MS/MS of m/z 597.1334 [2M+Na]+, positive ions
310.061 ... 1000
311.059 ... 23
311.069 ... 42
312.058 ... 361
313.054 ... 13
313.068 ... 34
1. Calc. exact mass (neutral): 287.0713
2. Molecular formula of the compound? C16H14ClNO2
3. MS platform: Bruker timsTOF Pro 2
4. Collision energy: 20 eV
5. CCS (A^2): 237.8
